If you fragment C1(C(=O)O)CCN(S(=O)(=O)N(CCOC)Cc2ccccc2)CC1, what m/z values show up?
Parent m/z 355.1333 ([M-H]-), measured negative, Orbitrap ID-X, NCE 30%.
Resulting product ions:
Dominant [30-100%]: 64.9697; 128.0710; 148.0431; 355.1325
Intermediate [5-30%]: 63.9619; 79.9567; 80.9645; 110.0605; 121.0402; 190.0171; 228.0693
Minor [0-5%]: 282.1010
